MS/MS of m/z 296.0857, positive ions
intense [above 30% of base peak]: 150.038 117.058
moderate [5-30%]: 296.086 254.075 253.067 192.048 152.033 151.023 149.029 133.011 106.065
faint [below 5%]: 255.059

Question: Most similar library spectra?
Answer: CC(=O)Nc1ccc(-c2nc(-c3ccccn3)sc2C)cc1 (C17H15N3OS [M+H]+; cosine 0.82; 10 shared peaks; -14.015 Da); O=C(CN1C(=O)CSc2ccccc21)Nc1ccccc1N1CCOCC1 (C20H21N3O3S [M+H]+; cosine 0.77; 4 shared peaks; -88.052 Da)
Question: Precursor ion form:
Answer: [M+H]+
Question: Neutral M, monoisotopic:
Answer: 295.0779
Question: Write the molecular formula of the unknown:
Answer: C16H13N3OS
Question: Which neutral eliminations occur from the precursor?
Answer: C2H2O (ketene) to 254.075
Question: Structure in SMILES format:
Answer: CC(=O)Nc1ccc(-c2csc(-c3ccccn3)n2)cc1
Question: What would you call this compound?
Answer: N-{4-[2-(pyridin-2-yl)-1,3-thiazol-4-yl]phenyl}acetamide
Question: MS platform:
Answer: Bruker timsTOF Pro 2
Question: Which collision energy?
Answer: 40 eV
Question: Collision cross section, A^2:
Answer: 170.7
